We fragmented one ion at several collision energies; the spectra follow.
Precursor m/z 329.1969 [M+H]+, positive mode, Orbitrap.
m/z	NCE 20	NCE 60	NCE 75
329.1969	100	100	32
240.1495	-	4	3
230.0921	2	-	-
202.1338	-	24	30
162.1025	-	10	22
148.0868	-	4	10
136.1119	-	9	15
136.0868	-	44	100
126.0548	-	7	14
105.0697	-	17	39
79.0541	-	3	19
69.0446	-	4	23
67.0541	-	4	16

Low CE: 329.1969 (C18H25N4O2+) most intense. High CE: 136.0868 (C7H10N3+) most intense.
Question: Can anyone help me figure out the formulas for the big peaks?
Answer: 202.1338 C12H16N3+; 162.1025 C9H12N3+; 148.0868 C8H10N3+; 136.1119 C9H14N+; 136.0868 C7H10N3+; 126.0548 C6H8NO2+; 105.0697 C8H9+; 79.0541 C6H7+
Question: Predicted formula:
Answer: C18H24N4O2
Question: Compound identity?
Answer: 8-(2-cyclopropylpyrimidin-4-yl)-4'-methyl-8-azaspiro[bicyclo[3.2.1]octane-3,2'-morpholin]-5'-one
Question: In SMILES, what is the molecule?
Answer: CN1CC2(CC3CCC(C2)N3c2ccnc(C3CC3)n2)OCC1=O
